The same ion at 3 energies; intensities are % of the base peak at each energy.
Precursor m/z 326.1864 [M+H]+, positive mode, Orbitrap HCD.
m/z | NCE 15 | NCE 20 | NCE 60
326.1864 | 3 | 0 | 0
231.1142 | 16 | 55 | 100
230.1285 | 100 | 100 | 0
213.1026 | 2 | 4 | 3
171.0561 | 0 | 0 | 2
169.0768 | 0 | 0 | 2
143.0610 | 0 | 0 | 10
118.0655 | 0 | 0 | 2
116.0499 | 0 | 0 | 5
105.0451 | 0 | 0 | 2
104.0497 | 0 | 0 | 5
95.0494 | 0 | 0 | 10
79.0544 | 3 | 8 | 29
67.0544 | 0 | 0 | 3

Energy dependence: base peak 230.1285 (C13H16N3O+) at low CE -> 231.1142 (C13H15N2O2+) at high CE.
1. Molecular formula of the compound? C19H23N3O2
2. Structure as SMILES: CC(C)c1cc(C(=O)NC2C=CC(CO)C2)nn1-c1ccccc1
